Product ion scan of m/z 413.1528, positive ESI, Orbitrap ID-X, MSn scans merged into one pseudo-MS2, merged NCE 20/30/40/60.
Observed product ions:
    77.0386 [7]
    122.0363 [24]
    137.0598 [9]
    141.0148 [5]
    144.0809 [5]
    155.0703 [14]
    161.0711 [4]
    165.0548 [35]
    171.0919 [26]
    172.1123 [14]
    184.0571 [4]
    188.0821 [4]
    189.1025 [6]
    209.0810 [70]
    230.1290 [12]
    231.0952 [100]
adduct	[M+H]+
formula	C22H24N2O4S
smiles	c1(C)cc2nc(SCCOC(=O)c3cc(OC)cc(OC)c3)nc(C)c2cc1C
